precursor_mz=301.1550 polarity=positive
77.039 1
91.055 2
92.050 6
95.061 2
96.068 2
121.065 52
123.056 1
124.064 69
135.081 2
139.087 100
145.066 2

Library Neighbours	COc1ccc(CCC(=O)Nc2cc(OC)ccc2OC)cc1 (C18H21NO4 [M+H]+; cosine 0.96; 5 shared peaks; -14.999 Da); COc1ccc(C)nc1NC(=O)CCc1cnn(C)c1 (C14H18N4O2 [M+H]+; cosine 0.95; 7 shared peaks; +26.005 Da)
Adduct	[M+H]+
Neutral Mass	300.1474
Candidate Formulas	C8H22FN6O3P (+0.7 ppm), C17H20N2O3 (+1.1 ppm), C12H26FO5P (-8.2 ppm), C11H25ClN2O5 (+8.4 ppm), C13H26ClFO4 (-8.8 ppm); 32 CHNOPSFCl formulas within 10 ppm
Formula	C17H20N2O3
Fragments	139.087 C7H11N2O+, 124.064 C6H8N2O+, 121.065 C8H9O+, 92.050 C6H6N+
Smiles	COc1ccc(CCC(=O)Nc2nc(C)ccc2OC)cc1
Instrument	Bruker timsTOF Pro 2
Collision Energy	40 eV
Ccs	164.8
